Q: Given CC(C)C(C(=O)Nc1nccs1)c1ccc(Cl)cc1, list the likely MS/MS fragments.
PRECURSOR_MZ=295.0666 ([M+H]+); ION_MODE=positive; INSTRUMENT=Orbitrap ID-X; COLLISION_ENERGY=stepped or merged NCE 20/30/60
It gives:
strong (>30%): 101.0168 125.0152
medium (5-30%): 61.0105 167.0625 174.9854 295.0673
weak (<5%): 58.9948 79.0211 139.0309 156.9749
